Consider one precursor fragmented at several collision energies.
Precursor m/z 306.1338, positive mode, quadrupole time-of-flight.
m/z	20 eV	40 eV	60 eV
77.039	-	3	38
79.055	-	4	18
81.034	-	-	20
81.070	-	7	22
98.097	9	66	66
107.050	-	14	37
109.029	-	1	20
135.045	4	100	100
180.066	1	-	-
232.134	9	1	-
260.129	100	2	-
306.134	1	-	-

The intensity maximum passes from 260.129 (C15H18NO3+) at low energy to 135.045 (C8H7O2+) at high energy.
Adduct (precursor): [M+H]+. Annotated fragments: 260.129 C15H18NO3+; 135.045 C8H7O2+; 109.029 C6H5O2+; 107.050 C7H7O+; 98.097 C6H12N+; 81.070 C6H9+; 81.034 C5H5O+; 79.055 C6H7+. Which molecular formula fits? C16H19NO5. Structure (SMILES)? O=C(NC1(C(=O)O)CCCCC1)C1COc2ccccc2O1. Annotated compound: 1-(2,3-dihydro-1,4-benzodioxine-2-amido)cyclohexane-1-carboxylic acid.
